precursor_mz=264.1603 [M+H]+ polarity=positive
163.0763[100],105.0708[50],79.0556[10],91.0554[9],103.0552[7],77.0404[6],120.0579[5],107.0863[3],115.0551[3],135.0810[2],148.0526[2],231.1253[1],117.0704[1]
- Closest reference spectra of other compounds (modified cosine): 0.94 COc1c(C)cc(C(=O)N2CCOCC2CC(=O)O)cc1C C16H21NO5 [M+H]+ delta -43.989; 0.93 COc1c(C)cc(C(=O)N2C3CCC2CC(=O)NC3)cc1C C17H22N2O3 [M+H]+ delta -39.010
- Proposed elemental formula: C15H21NO3
- Major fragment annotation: 163.0763 C10H11O2+, 105.0708 C8H9+, 91.0554 C7H7+
- Which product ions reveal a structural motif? 77.0404 = phenyl
- Structure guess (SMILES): Cc1cc(C(=O)N2CCCC2CO)cc(C)c1OC
- Molecule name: [1-(4-methoxy-3,5-dimethylbenzoyl)pyrrolidin-2-yl]methanol
- Instrument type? Bruker timsTOF Pro 2
- CE: 40 eV
- CCS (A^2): 164.7
